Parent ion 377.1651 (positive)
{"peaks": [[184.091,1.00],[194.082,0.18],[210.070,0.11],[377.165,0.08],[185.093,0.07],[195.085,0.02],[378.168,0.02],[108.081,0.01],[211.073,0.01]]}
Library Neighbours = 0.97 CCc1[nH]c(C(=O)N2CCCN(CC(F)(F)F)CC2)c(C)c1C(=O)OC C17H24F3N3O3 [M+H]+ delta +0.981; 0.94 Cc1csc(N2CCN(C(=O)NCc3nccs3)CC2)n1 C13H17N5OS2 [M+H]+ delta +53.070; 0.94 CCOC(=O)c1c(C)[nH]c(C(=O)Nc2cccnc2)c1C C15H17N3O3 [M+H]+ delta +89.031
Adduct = [M+H]+
Neutral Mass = 376.1569
Formula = C18H24N4O3S
Precursor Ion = C18H25N4O3S+
Fragments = 210.070 C9H12N3OS+; 194.082 C10H12NO3+; 184.091 C8H14N3S+
Rdbe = 9
Smiles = CCc1[nH]c(C(=O)Nc2ncc(C3CCNCC3)s2)c(C)c1C(=O)OC
Instrument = Bruker timsTOF Pro 2
Collision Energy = 20 eV
Ccs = 207.5
